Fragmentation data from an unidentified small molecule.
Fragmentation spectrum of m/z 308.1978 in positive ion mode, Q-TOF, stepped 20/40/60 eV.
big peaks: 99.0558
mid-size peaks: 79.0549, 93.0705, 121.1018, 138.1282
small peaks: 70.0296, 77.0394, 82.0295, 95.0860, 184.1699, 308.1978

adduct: [M+H]+
neutral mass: 307.1896
formula: C16H25N3O3
rdbe: 6
smiles: n1occc1CNC(=O)NC1CC(OCC)C12CCCCC2
name: 3-{3-ethoxyspiro[3.5]nonan-1-yl}-1-[(1,2-oxazol-3-yl)methyl]urea
